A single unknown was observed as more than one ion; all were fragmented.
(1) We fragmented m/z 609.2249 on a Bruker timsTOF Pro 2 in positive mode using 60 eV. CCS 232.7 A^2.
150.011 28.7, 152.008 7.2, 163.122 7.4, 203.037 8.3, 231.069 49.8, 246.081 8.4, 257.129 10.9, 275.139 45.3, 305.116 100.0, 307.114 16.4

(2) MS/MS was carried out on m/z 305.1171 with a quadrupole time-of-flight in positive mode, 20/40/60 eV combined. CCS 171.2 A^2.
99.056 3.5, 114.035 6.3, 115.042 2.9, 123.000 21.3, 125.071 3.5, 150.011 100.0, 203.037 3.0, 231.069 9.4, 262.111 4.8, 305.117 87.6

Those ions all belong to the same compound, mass 304.1088 from 609.2249 as [2M+H]+, 304.1098 from 305.1171 as [M+H]+.
Which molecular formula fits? C15H17ClN4O. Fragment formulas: from the [2M+H]+ precursor, 305.116 C15H18ClN4O+; 231.069 C13H12ClN2+; 203.037 C11H8ClN2+; 150.011 C8H5ClN+. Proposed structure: CN1C(=O)NC2CN(Cc3ccc(Cl)cc3C#N)CCC21. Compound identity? 2-{[(3aR,7aS)-1-methyl-2-oxo-octahydro-1H-imidazo[4,5-c]pyridin-5-yl]methyl}-5-chlorobenzonitrile.
